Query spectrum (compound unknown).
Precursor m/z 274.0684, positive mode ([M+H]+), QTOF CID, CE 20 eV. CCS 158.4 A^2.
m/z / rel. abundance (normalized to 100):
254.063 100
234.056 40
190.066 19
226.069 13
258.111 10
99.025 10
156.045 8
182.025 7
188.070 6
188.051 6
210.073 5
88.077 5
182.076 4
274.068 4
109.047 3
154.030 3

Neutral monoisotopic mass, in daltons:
273.0613
What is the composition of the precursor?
C12H11F3NO3+
MS2 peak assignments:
254.063 C12H10F2NO3+; 234.056 C12H9FNO3+; 190.066 C11H9FNO+; 182.025 C8H5FNO3+; 156.045 C7H7FNO2+
Identify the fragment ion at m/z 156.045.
C7H7FNO2+
Which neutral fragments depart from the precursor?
FH (hydrogen fluoride) to 254.063
What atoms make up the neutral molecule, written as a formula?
C12H10F3NO3
Index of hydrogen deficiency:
7
Which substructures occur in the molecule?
carboxylic acid, amide, benzene ring, aryl fluoride
In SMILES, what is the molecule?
O=C(O)c1ccc(NC(=O)C2CC(F)(F)C2)c(F)c1
What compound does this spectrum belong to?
4-(3,3-difluorocyclobutaneamido)-3-fluorobenzoic acid
